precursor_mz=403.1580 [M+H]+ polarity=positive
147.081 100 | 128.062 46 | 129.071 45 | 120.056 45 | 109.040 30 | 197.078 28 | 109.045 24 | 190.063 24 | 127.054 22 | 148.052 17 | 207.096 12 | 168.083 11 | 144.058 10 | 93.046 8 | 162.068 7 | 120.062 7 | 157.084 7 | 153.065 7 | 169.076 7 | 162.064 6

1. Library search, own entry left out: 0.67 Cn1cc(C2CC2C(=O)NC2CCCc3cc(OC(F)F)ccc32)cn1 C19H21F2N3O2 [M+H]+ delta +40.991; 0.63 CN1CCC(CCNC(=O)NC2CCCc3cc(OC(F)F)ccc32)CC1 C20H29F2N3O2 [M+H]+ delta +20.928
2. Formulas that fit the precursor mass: C20H20F2N4O3 (+0.9 ppm), C15H18N10O4 (-1.3 ppm), C18H26O10 (-4.7 ppm), C15H23FN6O4S (+5.4 ppm), C10H21ClF6N8 (+6.3 ppm); 139 CHNOPSFCl formulas within 10 ppm
3. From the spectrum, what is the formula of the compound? C20H20F2N4O3
4. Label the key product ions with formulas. 197.078 C11H11F2O+; 120.056 C6H6N3+; 109.040 C5H5N2O+
5. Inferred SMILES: C(=O)(NC1CCCc2cc(OC(F)F)ccc21)c1nc(-c2cnn(C)c2)oc1C
6. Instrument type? Bruker timsTOF Pro 2
7. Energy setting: 60 eV
8. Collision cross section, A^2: 277.9
